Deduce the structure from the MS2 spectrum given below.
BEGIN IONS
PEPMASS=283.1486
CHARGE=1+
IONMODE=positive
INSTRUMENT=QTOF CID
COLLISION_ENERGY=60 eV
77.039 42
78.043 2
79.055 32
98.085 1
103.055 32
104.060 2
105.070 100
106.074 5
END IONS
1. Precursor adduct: [M+H]+
2. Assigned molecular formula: C14H22N2O2S
3. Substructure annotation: tertiary amine; sulfonamide; benzene ring
4. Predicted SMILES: Cc1ccccc1CN1CCCN(S(C)(=O)=O)CC1
